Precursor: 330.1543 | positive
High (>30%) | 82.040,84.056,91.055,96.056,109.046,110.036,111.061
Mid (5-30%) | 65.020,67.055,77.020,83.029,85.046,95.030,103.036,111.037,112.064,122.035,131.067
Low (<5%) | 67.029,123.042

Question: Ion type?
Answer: [M+H]+
Question: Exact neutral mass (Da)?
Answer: 329.1463
Question: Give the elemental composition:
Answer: C14H18F3N5O
Question: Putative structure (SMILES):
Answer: N#CCCn1ccc(NC(=O)NC(C2CCCC2)C(F)(F)F)n1
Question: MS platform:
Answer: Bruker timsTOF Pro 2
Question: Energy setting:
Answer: 60 eV
Question: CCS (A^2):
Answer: 178.8
